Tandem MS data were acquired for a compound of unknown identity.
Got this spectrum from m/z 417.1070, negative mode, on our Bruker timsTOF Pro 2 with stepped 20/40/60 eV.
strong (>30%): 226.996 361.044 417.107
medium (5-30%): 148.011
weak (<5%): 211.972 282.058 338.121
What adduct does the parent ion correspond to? [M-H]-. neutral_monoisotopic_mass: 418.1133. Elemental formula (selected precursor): C19H21N4O3S2-. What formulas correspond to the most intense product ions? 361.044 C15H13N4O3S2-; 148.011 C7H4N2S-. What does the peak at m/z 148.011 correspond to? C7H4N2S-. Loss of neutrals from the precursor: C4H8 (butene) to 361.044. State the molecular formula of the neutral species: C19H22N4O3S2. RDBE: 11. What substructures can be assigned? amide; benzene ring; pyrazole; thiazole. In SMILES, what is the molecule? CC(C)(C)n1nc(C(=O)Nc2nc3ccc(S(C)(=O)=O)cc3s2)cc1C1CC1. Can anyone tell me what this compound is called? 1-tert-butyl-5-cyclopropyl-N-(6-methanesulfonyl-1,3-benzothiazol-2-yl)-1H-pyrazole-3-carboxamide.
